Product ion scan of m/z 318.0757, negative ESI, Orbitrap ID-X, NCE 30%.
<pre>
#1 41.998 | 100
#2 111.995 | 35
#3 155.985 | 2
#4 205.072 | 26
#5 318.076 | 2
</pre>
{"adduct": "[M-H]-", "candidate_formulas": "C13H22NO2PS2 (+0.1 ppm), C14H14ClN5O2 (-2.0 ppm), C7H10F5N7O2 (+4.3 ppm), C7H19ClFN7S2 (+4.3 ppm); 38 CHNOPSFCl formulas within 5 ppm", "formula": "C14H14ClN5O2", "fragments": "205.072 C9H9N4O2-; 111.995 C5H3ClN-; 41.998 CNO-", "groups": "amide, pyridine, aryl chloride", "smiles": "c1(C(=O)NCCCNC(=O)c2cnccn2)cccnc1Cl"}
